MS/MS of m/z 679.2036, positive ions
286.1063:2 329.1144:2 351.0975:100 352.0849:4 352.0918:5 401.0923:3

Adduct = [2M+Na]+
Formula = C17H16N2O5
Smiles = NC(=O)c1ccc(NC(=O)COc2ccc3c(c2)OCCO3)cc1
Name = 4-[2-(2,3-dihydro-1,4-benzodioxin-6-yloxy)acetamido]benzamide
Instrument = Bruker timsTOF Pro 2
Collision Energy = stepped 20/40/60 eV
